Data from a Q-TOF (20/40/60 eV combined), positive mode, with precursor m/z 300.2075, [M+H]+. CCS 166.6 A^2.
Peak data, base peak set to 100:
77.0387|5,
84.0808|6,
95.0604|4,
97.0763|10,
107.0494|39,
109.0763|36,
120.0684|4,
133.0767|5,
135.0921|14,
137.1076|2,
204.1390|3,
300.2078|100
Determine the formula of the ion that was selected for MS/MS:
C18H26N3O+
MS2 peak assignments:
135.0921 C8H11N2+; 133.0767 C8H9N2+; 120.0684 C7H8N2+; 109.0763 C6H9N2+; 107.0494 C7H7O+; 97.0763 C5H9N2+; 84.0808 C5H10N+; 77.0387 C6H5+
For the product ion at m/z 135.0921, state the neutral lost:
C10H15NO
Fingerprint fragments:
107.0494 = hydroxybenzyl, 77.0387 = phenyl
What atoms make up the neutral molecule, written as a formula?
C18H25N3O
Can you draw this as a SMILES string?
Cc1cn2c(n1)CCC(NC(C)CCc1ccc(O)cc1)C2
